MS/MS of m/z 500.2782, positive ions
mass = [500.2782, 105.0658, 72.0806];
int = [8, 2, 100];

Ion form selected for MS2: [M+H]+. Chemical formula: C28H33N7O2. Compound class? N-alkylindoles. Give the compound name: osimertinib. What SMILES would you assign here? C=CC(=O)Nc1cc(Nc2nccc(-c3cn(C)c4ccccc34)n2)c(OC)cc1N(C)CCN(C)C. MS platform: Orbitrap ID-X. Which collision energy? NCE 20%.
